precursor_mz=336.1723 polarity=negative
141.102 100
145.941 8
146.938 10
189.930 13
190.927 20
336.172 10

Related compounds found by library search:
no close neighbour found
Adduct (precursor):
[M-H]-
Formulas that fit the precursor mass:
C12H25ClFN7O (+0.8 ppm), C20H23N3O2 (+1.6 ppm), C17H24FN3O3 (-1.8 ppm), C12H27N5O4S (+3.6 ppm); 15 CHNOPSFCl formulas within 5 ppm
Write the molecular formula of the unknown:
C17H24FN3O3
Sum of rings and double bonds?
7
Moieties:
amide, urea, benzene ring, piperidine, aryl fluoride
Propose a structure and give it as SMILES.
C(C)Oc1ccc(CNC(=O)N2CCCC(C(=O)NC)C2)cc1F
Instrument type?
Orbitrap ID-X
Which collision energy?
15% (normalized)
